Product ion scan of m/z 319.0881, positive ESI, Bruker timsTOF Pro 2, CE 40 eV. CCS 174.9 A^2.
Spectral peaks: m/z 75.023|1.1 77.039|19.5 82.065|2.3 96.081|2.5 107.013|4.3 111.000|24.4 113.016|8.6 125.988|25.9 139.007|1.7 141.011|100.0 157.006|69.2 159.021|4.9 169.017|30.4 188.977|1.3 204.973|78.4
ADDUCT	[M+H]+
NEUTRAL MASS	318.0805
FORMULA	C13H19ClN2O3S
SMILES	COc1ccc(S(=O)(=O)N2CCC(N)CC2C)cc1Cl
